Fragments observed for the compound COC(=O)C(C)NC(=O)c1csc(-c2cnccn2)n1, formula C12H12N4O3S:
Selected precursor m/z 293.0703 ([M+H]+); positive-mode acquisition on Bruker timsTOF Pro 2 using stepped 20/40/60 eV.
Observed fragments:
{"mz": [79.0293, 118.0406, 123.0020, 135.0019, 162.0127, 189.0239, 190.0076, 192.0048, 215.0387, 233.0497, 235.0456, 247.0649, 293.0698], "rel_int": [8, 2, 11, 8, 27, 2, 100, 7, 3, 61, 4, 3, 2], "annotation": ["C4H3N2+", "", "C5H3N2S+", "C6H3N2S+", "C7H4N3S+", "C8H5N4S+", "C8H4N3OS+", "", "C10H7N4S+", "C10H9N4OS+", "", "C11H11N4OS+", "C12H13N4O3S+"]}
CCS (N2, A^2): 164.1
